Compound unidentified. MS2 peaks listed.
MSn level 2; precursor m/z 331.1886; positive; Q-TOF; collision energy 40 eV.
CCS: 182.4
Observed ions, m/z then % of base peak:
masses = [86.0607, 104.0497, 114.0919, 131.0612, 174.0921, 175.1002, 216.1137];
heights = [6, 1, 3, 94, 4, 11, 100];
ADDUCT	[M+H]+
FORMULA	C16H22N6O2
SMILES	CN(CCN1CCOCC1)C(=O)Cc1ccc(-n2cnnn2)cc1
NAME	N-methyl-N-[2-(morpholin-4-yl)ethyl]-2-[4-(1H-1,2,3,4-tetrazol-1-yl)phenyl]acetamide
